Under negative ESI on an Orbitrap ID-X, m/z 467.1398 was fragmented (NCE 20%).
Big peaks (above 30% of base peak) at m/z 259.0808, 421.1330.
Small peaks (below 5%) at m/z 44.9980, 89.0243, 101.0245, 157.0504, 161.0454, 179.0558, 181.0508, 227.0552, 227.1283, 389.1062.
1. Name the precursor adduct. [M+HCOO]-
2. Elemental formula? C17H26O12
3. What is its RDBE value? 5
4. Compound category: Lipids and lipid-like molecules > Prenol lipids > Terpene glycosides
5. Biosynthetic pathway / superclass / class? Terpenoids; Monoterpenoids; Iridoids monoterpenoids
6. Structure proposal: COC(=O)C1=COC(OC2OC(CO)C(O)C(O)C2O)C2C1C(O)C(O)C2(C)O
7. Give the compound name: Lamalbid
